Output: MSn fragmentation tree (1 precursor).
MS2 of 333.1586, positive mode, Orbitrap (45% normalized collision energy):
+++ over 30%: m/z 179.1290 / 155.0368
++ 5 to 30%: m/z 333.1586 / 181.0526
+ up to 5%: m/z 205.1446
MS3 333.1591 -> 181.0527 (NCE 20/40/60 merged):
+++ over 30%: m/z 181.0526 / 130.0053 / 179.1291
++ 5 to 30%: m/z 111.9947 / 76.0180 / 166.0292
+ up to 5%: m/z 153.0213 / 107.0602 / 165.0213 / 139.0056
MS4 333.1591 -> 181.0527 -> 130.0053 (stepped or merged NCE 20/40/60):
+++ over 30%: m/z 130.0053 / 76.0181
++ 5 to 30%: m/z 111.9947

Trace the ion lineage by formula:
C16H22ClN6+ -(C7H12N4)-> C9H10ClN2+
Adduct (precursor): [M+H]+. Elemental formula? C16H21ClN6. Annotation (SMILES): Cc1cc(N(C)C)nc(N2CCN(c3ccc(Cl)cn3)CC2)n1.
